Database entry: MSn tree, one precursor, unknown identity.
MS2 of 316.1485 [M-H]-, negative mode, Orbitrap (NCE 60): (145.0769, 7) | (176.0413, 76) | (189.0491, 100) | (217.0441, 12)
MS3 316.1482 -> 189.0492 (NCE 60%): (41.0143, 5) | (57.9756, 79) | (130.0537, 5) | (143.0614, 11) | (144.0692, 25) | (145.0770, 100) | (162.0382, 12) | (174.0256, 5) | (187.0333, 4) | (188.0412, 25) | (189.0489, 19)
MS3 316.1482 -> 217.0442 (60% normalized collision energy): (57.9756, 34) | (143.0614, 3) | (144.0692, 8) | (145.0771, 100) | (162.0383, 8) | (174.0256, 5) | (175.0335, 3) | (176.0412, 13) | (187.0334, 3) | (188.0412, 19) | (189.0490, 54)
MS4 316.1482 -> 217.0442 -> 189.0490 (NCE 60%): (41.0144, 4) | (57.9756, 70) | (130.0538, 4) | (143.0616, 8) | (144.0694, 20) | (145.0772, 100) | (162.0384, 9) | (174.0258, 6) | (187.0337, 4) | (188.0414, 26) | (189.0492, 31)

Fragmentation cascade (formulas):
C17H22N3OS- -(C7H13NO)-> C10H9N2S-
C17H22N3OS- -(C6H13N)-> C11H9N2OS- -(CO)-> C10H9N2S-
1. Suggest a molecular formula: C17H23N3OS
2. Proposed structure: Cc1cc2nc(SCC(=O)N3CCCCCC3)[nH]c2cc1C
